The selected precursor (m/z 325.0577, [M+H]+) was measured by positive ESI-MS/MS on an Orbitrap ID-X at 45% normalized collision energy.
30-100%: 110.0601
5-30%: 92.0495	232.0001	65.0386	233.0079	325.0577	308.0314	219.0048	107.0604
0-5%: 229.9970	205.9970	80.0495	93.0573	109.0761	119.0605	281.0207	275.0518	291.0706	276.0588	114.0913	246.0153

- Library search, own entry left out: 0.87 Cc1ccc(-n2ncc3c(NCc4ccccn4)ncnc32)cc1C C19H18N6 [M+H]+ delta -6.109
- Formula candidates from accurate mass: C16H12N4S2 (+0.3 ppm), C9H13ClF4N2O4 (+1.3 ppm), C21H6F2N2 (+1.6 ppm), C7H9F5N4O5 (+3.4 ppm), C7H18ClFN4O3S2 (+3.5 ppm); 45 CHNOPSFCl formulas within 5 ppm
- Elemental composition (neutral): C16H12N4S2
- Determine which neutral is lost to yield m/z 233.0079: C6H6N
- Proposed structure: c1cccc(CNc2ncnc3scc(-c4cccs4)c23)n1
